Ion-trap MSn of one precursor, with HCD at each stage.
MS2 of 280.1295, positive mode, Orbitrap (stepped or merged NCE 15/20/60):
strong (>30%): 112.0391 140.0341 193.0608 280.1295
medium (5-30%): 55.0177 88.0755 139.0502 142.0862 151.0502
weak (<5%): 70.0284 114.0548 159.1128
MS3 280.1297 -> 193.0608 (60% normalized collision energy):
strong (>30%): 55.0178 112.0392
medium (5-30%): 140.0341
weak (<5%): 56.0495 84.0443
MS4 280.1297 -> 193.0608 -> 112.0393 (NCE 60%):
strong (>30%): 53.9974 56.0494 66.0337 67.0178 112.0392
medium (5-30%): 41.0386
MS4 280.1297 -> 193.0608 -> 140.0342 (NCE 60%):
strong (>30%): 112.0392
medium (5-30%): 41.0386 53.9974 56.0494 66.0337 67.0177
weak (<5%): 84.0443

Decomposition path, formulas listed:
C13H18N3O4+ -(C4H9NO)-> C9H9N2O3+ -(C4H3NO)-> C5H6NO2+
C13H18N3O4+ -(C4H9NO)-> C9H9N2O3+ -(C3H3N)-> C6H6NO3+
In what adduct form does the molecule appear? [M+H]+. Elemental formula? C13H17N3O4. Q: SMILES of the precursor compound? O=C(NCCC(=O)N1CCOCC1)c1ncccc1O.
